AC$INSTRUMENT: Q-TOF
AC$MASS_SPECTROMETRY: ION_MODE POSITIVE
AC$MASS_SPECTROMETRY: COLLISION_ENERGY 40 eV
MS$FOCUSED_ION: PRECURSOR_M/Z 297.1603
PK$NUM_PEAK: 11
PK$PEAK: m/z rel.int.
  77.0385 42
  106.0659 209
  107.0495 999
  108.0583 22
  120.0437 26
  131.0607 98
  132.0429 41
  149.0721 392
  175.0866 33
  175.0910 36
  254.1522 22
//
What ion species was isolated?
[M+H]+
Which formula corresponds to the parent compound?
C18H20N2O2
Neutral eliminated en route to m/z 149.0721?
C10H12O
Identify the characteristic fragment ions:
107.0495 = hydroxybenzyl, 77.0385 = phenyl
Which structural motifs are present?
lactam; phenol; aniline nitrogen; benzene ring
Candidate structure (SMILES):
CC(CCc1ccc(O)cc1)Nc1ccc2c(c1)C(=O)NC2
